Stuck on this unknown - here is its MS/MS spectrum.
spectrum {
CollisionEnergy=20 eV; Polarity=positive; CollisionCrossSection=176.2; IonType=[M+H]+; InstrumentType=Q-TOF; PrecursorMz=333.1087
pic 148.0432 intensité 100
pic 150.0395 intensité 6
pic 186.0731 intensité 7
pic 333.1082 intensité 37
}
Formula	C14H18F2N2O3S
Smiles	Fc1ccc(F)cc1CNC(=O)CC1CS(=O)(=O)CCN1C
